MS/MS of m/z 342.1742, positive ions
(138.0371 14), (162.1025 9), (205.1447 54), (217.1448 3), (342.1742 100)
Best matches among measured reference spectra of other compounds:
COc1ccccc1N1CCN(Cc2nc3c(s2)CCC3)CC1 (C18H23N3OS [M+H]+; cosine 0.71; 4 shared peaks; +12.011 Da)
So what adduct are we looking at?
[M+H]+
Formula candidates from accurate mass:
C18H23N5S (-1.4 ppm), C12H22F3N5O3 (-1.6 ppm), C14H26ClF2N3O2 (-3.6 ppm); 17 CHNOPSFCl formulas within 5 ppm
What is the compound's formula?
C18H23N5S
Parent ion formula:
C18H24N5S+
Product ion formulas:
205.1447 C11H17N4+; 162.1025 C9H12N3+; 138.0371 C7H8NS+
Rings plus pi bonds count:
10
Please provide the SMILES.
c1cc(N2CCN(Cc3nc4c(s3)CCC4)CC2)nnc1C1CC1
Instrument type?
Orbitrap ID-X
Collision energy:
NCE 20%
